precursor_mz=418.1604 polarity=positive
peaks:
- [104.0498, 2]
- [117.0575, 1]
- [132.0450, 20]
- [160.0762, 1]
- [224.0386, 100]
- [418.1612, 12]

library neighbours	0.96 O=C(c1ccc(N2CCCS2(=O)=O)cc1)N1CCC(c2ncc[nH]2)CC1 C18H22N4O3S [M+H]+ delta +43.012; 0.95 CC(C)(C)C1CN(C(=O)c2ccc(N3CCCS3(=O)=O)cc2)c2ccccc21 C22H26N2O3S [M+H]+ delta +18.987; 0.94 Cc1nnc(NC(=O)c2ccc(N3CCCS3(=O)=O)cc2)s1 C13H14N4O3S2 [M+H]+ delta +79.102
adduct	[M+H]+
formula	C21H24FN3O3S
smiles	O=C(c1ccc(N2CCCS2(=O)=O)cc1)N1CCC(Nc2ccc(F)cc2)CC1
name	2-(4-{4-[(4-fluorophenyl)amino]piperidine-1-carbonyl}phenyl)-1lambda6,2-thiazolidine-1,1-dione
instrument	Bruker timsTOF Pro 2
collision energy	20/40/60 eV combined
ccs	207.0
